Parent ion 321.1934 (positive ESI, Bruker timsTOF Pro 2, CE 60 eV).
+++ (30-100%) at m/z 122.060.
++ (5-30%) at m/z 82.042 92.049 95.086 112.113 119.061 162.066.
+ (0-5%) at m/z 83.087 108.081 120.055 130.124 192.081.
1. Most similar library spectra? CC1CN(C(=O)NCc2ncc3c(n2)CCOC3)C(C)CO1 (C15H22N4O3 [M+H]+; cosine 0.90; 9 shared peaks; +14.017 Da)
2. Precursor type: [M+H]+
3. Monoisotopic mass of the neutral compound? 320.1848
4. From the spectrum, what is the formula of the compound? C16H24N4O3
5. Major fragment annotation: 162.066 C8H8N3O+, 122.060 C7H8NO+, 119.061 C7H7N2+, 112.113 C7H14N+, 92.049 C6H6N+
6. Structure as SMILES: CC1CN(C(=O)NCc2ncc3c(n2)CCOC3)CC1(C)CO
